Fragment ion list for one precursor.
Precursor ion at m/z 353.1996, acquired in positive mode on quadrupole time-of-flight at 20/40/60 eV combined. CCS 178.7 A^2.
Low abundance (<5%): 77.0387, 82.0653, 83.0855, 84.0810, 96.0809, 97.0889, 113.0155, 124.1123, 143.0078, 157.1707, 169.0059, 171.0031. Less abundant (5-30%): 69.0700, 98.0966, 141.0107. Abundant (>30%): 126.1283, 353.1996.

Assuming [M+H]+, subtracting the adduct gives 353.1996 - 1.0073 = 352.1923 Da for the neutral.
Candidates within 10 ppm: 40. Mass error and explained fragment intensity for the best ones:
C19H29ClN2O2 +1.6 ppm, 98%
C18H29N2O3P +2.1 ppm, 98%
C17H28N4O2S -2.8 ppm, 98%
C17H25FN4O3 +3.6 ppm, 98%
C13H24N10S +4.9 ppm, 98%
Both C19H29ClN2O2 and C13H24N10S account for the product ions equally. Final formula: C19H29ClN2O2 (+1.6 ppm, RDBE 6).
Sub-formulas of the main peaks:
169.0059 C8H6ClO2+, loss of C11H24N2
141.0107 C7H6ClO+, loss of C12H24N2O
126.1283 C8H16N+, loss of C11H14ClNO2
98.0966 C6H12N+, loss of C13H18ClNO2
97.0889 C6H11N+, loss of C13H19ClNO2
84.0810 C5H10N+, loss of C14H20ClNO2; tetrahydropyridinium (piperidine type)
82.0653 C5H8N+, loss of C14H22ClNO2
69.0700 C5H9+, loss of C14H21ClN2O2
Correct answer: CCOc1c(Cl)cccc1CC(=O)N(C)C1CCN(CC)CC1C with formula C19H29ClN2O2
Without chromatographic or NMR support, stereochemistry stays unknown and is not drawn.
